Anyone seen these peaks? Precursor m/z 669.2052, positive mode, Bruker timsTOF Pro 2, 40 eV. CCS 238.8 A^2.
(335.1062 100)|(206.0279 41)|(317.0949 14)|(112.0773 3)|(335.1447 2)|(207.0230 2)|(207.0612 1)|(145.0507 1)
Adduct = [2M+H]+
Neutral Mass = 334.0987
Formula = C16H18N2O4S
Fragments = 335.1062 C16H19N2O4S+; 206.0279 C10H8NO2S+; 112.0773 C6H10NO+
Smiles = CC1Sc2ccc(C(=O)N3CCCC(C(=O)O)C3)cc2NC1=O
